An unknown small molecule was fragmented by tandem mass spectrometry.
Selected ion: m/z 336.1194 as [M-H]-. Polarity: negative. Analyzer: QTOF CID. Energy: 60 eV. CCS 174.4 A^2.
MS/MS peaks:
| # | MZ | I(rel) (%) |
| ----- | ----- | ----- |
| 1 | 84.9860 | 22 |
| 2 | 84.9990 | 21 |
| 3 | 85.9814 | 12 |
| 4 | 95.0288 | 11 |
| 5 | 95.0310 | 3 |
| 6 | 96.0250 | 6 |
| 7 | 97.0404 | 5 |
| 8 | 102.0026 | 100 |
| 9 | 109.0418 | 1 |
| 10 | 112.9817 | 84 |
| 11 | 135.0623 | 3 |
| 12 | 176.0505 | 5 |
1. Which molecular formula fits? C16H20FN3O2S
2. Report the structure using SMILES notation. Cc1noc(CSCC(=O)NC(c2ccc(F)cc2)C(C)C)n1
